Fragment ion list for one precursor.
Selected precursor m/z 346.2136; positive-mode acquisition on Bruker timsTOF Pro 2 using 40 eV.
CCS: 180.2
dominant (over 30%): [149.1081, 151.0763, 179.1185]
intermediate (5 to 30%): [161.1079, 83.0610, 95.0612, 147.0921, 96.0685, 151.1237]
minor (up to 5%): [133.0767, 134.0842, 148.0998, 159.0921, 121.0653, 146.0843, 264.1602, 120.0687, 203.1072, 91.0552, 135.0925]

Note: [M+H]+ assumed; M = 346.2136 - 1.0073 = 345.2063 Da.
10 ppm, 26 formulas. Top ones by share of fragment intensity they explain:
C16H28FN3O4 -0.2 ppm, 85%
C12H27N9OS +1.1 ppm, 99%
C19H27N3O3 +3.1 ppm, 100%
C13H28N7O2P +6.1 ppm, 99%
C12H24FN9O2 +7.6 ppm, 99%
Note: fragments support C19H27N3O3 best. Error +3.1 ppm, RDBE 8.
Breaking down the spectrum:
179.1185 C10H15N2O+, loss of C9H13NO2
161.1079 C10H13N2+, loss of C9H15NO3
151.0763 C9H11O2+, loss of C10H17N3O
149.1081 C9H13N2+, loss of C10H15NO3
83.0610 C4H7N2+, loss of C15H21NO3
In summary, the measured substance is COc1cc(CNC(c2nccn2C)C2CCOCC2)cc(OC)c1, of composition C19H27N3O3.
Caveat: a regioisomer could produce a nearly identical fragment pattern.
